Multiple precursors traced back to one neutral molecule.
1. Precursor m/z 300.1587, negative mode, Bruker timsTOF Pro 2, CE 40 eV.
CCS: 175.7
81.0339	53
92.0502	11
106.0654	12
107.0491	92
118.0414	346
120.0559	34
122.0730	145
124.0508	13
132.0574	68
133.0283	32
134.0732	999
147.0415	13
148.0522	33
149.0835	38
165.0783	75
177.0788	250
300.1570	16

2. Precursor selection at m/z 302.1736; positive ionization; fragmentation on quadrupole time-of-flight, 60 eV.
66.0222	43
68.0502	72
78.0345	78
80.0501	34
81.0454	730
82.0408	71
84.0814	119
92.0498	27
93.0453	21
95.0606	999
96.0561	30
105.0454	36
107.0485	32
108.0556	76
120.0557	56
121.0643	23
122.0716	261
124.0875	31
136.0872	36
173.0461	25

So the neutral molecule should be 301.1660 from 300.1587 as [M-H]-; 301.1663 from 302.1736 as [M+H]+.
Determine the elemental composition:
C14H19N7O
Identify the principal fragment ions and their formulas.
from the [M+H]+ precursor, 122.0716 C6H8N3+; 95.0606 C5H7N2+; 84.0814 C5H10N+; 81.0454 C4H5N2+; 78.0345 C5H4N+
Annotated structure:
CNc1nc(C)cc(C(=O)N2CCCCC2c2nc[nH]n2)n1
